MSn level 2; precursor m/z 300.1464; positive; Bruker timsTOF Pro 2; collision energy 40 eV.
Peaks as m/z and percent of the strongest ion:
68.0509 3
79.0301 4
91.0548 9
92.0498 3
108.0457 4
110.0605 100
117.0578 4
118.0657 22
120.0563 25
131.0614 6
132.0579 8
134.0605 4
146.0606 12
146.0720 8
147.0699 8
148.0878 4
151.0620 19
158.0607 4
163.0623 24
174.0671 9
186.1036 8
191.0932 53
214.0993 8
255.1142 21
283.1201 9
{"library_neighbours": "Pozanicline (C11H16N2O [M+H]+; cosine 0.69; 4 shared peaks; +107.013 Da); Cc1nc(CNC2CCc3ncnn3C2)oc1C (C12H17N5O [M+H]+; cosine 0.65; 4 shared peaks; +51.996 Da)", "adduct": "[M+H]+", "formula": "C15H17N5O2", "fragments": "191.0932 C9H11N4O+, 120.0563 C6H6N3+, 110.0605 C6H8NO+", "smiles": "Cc1ncccc1OC1CCN(c2ccc(C(N)=O)nn2)C1"}
